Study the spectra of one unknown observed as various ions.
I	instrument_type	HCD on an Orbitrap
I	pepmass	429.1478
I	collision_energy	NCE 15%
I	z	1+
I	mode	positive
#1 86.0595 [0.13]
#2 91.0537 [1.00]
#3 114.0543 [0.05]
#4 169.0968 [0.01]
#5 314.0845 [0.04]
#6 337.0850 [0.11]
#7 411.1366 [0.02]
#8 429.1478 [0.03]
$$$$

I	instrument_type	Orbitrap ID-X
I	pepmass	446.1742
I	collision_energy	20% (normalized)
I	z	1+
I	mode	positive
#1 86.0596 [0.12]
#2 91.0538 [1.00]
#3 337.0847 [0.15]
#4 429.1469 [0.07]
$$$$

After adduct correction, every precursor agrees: 428.1405 from 429.1478 as [M+H]+; 428.1404 from 446.1742 as [M+NH4]+.
1. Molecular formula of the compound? C22H24N2O5S
2. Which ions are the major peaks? from the [M+NH4]+ precursor, 429.1469 C22H25N2O5S+; 337.0847 C15H17N2O5S+; 91.0538 C7H7+; 86.0596 C4H8NO+
3. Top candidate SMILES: CCN1C(C(=O)N2CCOCC2)=C(OCc2ccccc2)c2ccccc2S1(=O)=O
4. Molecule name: benzyl 2-ethyl-3-(4-morpholinylcarbonyl)-1,1-dioxido-2H-1,2-benzothiazin-4-yl ether
